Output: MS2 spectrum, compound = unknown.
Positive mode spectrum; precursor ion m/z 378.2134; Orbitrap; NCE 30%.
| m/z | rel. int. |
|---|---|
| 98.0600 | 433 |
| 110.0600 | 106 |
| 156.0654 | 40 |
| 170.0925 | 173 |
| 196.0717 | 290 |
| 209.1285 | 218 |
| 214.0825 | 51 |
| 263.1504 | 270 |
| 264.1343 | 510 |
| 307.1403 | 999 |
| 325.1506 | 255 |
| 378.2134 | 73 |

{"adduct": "[M+H]+", "formula": "C18H27N5O4", "smiles": "O=C(C1CCN(C(=O)N2CCCC2)CC1)N1CCC(c2n[nH]c(=O)o2)CC1"}
